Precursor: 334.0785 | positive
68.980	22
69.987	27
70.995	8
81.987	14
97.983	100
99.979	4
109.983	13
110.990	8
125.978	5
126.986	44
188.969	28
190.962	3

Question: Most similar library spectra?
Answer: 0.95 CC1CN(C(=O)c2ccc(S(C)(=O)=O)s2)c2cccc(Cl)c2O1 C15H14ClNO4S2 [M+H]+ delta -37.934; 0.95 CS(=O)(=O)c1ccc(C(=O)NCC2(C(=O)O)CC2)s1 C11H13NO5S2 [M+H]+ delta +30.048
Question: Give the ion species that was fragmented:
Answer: [M+H]+
Question: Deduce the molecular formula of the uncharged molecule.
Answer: C13H19NO5S2
Question: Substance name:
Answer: 3-[1-(5-methanesulfonylthiophen-2-yl)-N-(2-methylpropyl)formamido]propanoic acid
Question: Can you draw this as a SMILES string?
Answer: c1cc(C(=O)N(CCC(=O)O)CC(C)C)sc1S(C)(=O)=O
Question: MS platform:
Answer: Bruker timsTOF Pro 2
Question: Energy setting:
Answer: 60 eV
Question: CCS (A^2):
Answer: 176.7
